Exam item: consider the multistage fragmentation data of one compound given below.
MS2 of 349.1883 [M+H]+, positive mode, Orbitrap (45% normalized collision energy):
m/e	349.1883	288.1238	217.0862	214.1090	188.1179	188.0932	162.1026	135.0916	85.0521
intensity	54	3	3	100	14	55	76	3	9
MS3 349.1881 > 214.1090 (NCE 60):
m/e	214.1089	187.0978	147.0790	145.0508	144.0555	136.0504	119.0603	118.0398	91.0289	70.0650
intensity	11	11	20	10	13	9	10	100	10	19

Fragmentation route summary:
C18H21N8+ -(C7H9N3)-> C11H12N5+
Q: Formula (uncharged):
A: C18H20N8
Q: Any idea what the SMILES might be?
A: c1cn(-c2cc(N3CCN(c4cc(C5CC5)ncn4)CC3)ncn2)cn1
